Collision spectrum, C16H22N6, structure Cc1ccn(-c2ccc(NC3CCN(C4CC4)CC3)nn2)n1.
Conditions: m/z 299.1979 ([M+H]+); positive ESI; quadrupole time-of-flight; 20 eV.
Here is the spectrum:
mass_to_charge: [228.125, 299.198, 124.112, 242.140, 122.097]
y: [100, 89, 45, 17, 7]
annotation: ["C12H14N5+", "C16H23N6+", "C8H14N+", "C13H16N5+", "C8H12N+"]
CCS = 172.6
